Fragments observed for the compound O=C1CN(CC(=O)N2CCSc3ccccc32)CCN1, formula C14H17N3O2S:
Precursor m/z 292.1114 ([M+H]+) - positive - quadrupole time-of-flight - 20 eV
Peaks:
(113.0716 100)
(264.1168 69)
(85.0771 26)
(292.1127 18)
(164.0536 7)
(190.0328 5)
(221.0746 3)
